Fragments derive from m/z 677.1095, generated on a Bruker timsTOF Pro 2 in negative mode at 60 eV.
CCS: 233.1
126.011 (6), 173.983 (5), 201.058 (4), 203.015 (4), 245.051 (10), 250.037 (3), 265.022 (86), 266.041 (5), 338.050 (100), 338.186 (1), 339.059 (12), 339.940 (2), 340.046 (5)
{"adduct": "[2M-H]-", "formula": "C15H14FNO5S", "precursor_ion": "C30H27F2N2O10S2-", "fragments": "338.050 C15H13FNO5S-", "name": "3-(3-ethoxy-4-fluorobenzenesulfonamido)benzoic acid", "smiles": "c1(OCC)cc(S(=O)(=O)Nc2cccc(C(=O)O)c2)ccc1F"}
